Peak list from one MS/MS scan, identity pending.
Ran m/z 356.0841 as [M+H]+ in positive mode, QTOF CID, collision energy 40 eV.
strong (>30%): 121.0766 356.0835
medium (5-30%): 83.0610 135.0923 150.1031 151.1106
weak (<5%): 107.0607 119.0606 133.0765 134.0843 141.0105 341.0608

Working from [M+H]+: M = 356.0841 - 1.0073 = 355.0768 Da.
Mass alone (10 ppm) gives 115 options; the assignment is C15H18ClN3O3S, error +3.1 ppm, RDBE 8.
Going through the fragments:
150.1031 C8H12N3+, loss of C7H7ClO3S
135.0923 C8H11N2+, loss of C7H8ClNO3S
133.0765 C8H9N2+, loss of C7H10ClNO3S
121.0766 C7H9N2+, loss of C8H10ClNO3S
83.0610 C4H7N2+, loss of C11H12ClNO3S
Annotation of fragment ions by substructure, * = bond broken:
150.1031 *NCC1CCn2ccnc2C1
135.0923 *CC1CCn2ccnc2C1
133.0765 *CC1CCn2ccnc2C1
121.0766 *C1CCn2ccnc2C1
The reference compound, COc1ccc(Cl)c(S(=O)(=O)NCC2CCn3ccnc3C2)c1, has the formula C15H18ClN3O3S.
